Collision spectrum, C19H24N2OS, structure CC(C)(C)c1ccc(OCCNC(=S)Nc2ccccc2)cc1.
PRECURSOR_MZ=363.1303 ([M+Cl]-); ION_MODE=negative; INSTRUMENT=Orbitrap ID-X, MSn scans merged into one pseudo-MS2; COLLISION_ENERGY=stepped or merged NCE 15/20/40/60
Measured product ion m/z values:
30-100%: 57.976 [CNS-],117.046,149.097 [C10H13O-],327.153 [C19H23N2OS-] | 5-30%: 41.014,177.049 [C9H9N2S-],363.130 | 0-5%: 130.983,133.066 [C9H9O-]
